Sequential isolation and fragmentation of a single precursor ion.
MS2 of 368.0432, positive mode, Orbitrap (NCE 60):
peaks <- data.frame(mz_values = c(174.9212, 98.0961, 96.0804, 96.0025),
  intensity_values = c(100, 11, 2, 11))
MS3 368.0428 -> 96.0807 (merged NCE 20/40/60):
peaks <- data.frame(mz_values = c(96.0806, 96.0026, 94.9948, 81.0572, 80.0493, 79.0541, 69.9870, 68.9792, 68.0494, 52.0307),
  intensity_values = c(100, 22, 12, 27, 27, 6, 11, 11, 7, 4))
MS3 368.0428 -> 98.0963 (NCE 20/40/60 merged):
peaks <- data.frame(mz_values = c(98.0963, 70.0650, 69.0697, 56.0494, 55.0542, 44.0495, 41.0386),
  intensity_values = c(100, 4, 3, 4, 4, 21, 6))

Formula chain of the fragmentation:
C15H19BrN3OS+ -(C9H9BrN2OS)-> C6H10N+
C15H19BrN3OS+ -(C9H7BrN2OS)-> C6H12N+
adduct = [M+H]+
formula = C15H18BrN3OS
smiles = Brc1ccc(CN2CCCC(COc3ncccn3)C2)s1
